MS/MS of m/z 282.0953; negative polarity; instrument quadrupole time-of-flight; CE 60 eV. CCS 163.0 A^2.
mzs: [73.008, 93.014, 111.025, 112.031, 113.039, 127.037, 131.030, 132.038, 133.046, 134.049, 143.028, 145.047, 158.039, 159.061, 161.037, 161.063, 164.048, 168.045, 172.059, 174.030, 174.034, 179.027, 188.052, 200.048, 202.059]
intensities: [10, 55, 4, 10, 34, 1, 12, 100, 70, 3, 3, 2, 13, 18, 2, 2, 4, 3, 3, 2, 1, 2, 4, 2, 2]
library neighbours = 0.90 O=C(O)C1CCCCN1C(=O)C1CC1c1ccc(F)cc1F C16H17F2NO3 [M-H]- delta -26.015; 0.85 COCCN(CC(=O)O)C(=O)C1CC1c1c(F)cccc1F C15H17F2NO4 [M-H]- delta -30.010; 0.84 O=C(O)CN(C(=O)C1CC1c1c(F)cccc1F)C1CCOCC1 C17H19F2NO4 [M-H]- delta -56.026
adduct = [M-H]-
formula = C14H15F2NO3
groups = carboxylic acid, amide, benzene ring, aryl fluoride
smiles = CC(C(=O)O)N(C)C(=O)C1CC1c1ccc(F)cc1F
